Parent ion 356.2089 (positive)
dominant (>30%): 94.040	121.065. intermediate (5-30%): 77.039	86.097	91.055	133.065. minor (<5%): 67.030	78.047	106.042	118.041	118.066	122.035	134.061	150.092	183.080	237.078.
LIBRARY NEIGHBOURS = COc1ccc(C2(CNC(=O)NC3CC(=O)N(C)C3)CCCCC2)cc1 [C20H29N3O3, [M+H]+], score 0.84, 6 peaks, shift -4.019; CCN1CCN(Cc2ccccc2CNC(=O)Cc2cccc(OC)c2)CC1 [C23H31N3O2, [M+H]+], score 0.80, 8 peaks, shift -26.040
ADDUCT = [M+H]+
CANDIDATE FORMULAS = C19H25N5O2 (+2.2 ppm), C11H30ClN9S (-4.8 ppm), C14H25F4N5O (+5.9 ppm), C18H29NO6 (+6.0 ppm), C12H30FN7S2 (+7.9 ppm); 33 CHNOPSFCl formulas within 10 ppm
FORMULA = C19H25N5O2
FRAGMENTS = 150.092 C9H12NO+, 134.061 C8H8NO+, 133.065 C9H9O+, 121.065 C8H9O+, 94.040 C4H4N3+, 91.055 C7H7+, 86.097 C5H12N+, 77.039 C6H5+
RDBE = 10
SMILES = COc1ccc(C(CNC(=O)c2nccnc2N)N2CCCCC2)cc1
INSTRUMENT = Bruker timsTOF Pro 2
COLLISION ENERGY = 60 eV
CCS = 186.0
